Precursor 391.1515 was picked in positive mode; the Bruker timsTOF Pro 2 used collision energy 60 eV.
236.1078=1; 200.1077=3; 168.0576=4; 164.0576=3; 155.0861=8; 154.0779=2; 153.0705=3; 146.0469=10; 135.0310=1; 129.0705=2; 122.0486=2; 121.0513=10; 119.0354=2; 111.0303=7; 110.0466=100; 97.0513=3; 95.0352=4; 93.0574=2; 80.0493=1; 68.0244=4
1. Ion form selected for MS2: [M+H]+
2. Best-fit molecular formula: C20H18N6O3
3. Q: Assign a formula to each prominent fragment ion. 155.0861 C12H11+, 146.0469 C6H4N5+, 110.0466 C3H4N5+
4. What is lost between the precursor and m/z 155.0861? C8H8N6O3
5. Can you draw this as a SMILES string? Cc1cccc(Oc2cccc(NC(=O)CCc3nc(-c4nnc[nH]4)no3)c2)c1
